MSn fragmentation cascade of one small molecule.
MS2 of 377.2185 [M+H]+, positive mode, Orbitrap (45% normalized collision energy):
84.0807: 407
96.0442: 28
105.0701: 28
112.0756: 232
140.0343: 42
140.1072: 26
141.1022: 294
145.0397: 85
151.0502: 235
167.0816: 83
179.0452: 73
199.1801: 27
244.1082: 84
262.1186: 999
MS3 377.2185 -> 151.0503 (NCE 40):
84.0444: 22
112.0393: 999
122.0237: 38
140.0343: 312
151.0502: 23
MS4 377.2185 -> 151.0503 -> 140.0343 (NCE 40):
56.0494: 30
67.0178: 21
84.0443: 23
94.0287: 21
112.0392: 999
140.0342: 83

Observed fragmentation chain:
C19H29N4O4+ -(C12H22N2O2)-> C7H7N2O2+
Formula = C19H28N4O4
Smiles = C(=O)(CNC(=O)c1ncccc1O)N1CCCC1CN1CC(C)OC(C)C1
